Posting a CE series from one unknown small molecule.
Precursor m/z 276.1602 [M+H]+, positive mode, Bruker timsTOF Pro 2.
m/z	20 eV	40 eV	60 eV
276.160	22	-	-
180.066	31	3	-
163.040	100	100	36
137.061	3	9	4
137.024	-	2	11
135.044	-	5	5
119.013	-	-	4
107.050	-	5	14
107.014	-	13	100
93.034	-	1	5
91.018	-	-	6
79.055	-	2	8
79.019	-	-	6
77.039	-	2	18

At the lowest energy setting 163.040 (C9H7O3+) is the base peak; at the highest, 107.014 (C6H3O2+) is.
Determine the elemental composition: C16H21NO3. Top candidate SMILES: c12c(cccc1C(=O)NCC1(C(C)C)CC1)OCCO2.
